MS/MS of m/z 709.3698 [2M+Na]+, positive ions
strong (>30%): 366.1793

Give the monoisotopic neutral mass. 343.1896
What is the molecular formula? C19H25N3O3
Instrument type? Bruker timsTOF Pro 2
CE: 20/40/60 eV combined
Collision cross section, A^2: 279.1
